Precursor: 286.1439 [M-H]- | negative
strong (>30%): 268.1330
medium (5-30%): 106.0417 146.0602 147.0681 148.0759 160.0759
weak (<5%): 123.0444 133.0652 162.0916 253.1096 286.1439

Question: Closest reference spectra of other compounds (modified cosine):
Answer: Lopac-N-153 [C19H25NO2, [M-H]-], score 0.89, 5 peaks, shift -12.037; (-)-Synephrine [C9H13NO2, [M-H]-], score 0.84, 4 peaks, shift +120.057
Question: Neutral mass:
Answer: 287.1521
Question: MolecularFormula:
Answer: C17H21NO3
Question: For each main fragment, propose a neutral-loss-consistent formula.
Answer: 268.1330 C17H18NO2-, 160.0759 C10H10NO-, 148.0759 C9H10NO-, 147.0681 C9H9NO-, 106.0417 C7H6O-
Question: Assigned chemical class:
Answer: Benzene and substituted derivatives / Phenethylamines
Question: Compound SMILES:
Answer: CC(NCCc1ccc(O)cc1)C(O)c1ccc(O)cc1
Question: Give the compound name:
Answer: ritodrine
Question: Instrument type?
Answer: Orbitrap ID-X
Question: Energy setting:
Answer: NCE 30
